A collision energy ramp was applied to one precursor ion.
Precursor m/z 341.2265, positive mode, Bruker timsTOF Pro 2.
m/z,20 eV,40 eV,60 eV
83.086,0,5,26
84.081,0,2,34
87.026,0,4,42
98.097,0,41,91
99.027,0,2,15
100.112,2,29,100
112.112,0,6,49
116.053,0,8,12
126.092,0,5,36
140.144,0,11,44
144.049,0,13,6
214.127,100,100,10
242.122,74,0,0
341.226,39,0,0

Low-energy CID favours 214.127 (C11H20NOS+), whereas high-energy CID favours 100.112 (C6H14N+).
Adduct: [M+H]+
Fragments: 242.122 C12H20NO2S+, 214.127 C11H20NOS+, 144.049 C6H10NOS+, 140.144 C9H18N+, 126.092 C7H12NO+, 116.053 C5H10NS+, 112.112 C7H14N+, 100.112 C6H14N+
Formula: C18H32N2O2S
Smiles: C1CN(C(=O)C(C)(C)SCC(=O)N2CCC(C)C2C)C(C)C1C
